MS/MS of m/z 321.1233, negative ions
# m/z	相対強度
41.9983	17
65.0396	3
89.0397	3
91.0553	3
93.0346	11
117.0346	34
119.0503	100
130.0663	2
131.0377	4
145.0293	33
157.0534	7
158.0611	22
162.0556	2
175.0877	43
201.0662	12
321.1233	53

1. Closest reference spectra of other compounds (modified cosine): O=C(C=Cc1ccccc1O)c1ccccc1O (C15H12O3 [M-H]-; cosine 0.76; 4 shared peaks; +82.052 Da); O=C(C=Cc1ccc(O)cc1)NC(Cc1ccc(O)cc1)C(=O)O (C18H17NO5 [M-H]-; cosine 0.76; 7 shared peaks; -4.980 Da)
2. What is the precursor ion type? [M-H]-
3. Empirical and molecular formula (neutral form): C19H18N2O3
4. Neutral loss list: C9H6O2 (a coumaroyl unit) to 175.0877
5. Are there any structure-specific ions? 41.9983 = cyanate
6. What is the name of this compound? N-(p-Coumaroyl) Serotonin
7. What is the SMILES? O=C(C=Cc1ccc(O)cc1)NCCc1c[nH]c2ccc(O)cc12
8. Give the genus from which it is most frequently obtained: Carthamus
9. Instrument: Orbitrap ID-X, MSn scans merged into one pseudo-MS2
10. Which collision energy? stepped or merged NCE 20/30/40/60
